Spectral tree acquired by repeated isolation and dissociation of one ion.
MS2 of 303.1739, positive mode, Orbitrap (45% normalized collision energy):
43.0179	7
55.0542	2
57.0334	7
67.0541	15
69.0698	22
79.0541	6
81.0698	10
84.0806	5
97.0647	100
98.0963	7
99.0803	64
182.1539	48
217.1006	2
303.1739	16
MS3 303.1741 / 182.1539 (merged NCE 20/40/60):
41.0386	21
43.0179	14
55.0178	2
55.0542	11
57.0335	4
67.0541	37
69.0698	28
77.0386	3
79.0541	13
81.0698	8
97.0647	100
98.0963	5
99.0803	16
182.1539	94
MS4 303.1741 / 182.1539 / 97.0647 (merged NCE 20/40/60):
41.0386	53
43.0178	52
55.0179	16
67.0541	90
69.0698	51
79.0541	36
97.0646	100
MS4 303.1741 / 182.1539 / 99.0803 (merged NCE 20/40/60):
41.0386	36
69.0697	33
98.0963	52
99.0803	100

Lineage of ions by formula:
C14H27N2O3S+, minus C3H7NO2S gives C11H20NO+, minus C5H11N gives C6H9O+
C14H27N2O3S+, minus C3H7NO2S gives C11H20NO+, minus C5H9N gives C6H11O+
Q: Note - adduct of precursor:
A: [M+H]+
Q: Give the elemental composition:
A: C14H26N2O3S
Q: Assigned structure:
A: O=S(=O)(NC1CCN(CC2CCOCC2)CC1)C1CC1
Q: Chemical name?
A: N-{1-[(oxan-4-yl)methyl]piperidin-4-yl}cyclopropanesulfonamide
